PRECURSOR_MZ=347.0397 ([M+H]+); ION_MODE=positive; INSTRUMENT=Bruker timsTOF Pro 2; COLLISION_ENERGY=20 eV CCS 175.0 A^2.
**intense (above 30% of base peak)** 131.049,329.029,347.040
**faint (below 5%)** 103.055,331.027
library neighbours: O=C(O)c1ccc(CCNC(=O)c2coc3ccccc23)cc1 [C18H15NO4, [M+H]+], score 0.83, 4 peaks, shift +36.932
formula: C16H15BrN2O2
smiles: c1(C(=O)Nc2cn(CC)cc(Br)c2=O)ccc(C=C)cc1
